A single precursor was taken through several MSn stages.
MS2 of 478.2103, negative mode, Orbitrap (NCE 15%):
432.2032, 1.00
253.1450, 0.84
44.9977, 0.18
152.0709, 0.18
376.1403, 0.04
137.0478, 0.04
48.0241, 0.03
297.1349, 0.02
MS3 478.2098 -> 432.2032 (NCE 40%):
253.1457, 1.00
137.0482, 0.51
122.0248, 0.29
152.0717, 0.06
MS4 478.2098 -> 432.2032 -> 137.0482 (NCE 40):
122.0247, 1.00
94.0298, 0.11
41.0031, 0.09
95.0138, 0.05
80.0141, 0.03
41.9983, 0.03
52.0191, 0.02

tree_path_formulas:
C25H28N5O5- -(CH2O2)-> C24H26N5O3- -(C17H19N4O)-> C7H7NO2-
Q: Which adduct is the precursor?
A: [M+HCOO]-
Q: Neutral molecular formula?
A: C24H27N5O3
Q: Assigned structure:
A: c1(-c2ccc(N3CCCCC3)nn2)cccc(NC(=O)Nc2ccc(OC)cc2OC)c1
Q: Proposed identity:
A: 3-(2,4-DIMETHOXYPHENYL)-1-{3-[6-(PIPERIDIN-1-YL)PYRIDAZIN-3-YL]PHENYL}UREA
